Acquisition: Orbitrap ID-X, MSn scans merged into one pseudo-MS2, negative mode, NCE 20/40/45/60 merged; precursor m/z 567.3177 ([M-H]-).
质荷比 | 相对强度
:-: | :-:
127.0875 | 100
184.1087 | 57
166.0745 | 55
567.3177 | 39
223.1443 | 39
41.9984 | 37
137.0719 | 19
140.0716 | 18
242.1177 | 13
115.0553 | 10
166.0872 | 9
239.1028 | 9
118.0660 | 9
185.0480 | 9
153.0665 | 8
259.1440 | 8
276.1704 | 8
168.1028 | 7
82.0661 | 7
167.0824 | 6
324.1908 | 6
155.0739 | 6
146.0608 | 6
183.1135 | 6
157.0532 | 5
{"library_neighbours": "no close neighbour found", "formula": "C31H44N4O6", "class": "Amino acids, peptides, and analogues", "smiles": "CC(C)CC1NC(=O)C(Cc2ccccc2)NC(=O)C(CCCCCC(=O)C2CO2)NC(=O)C2CCCCN2C1=O"}
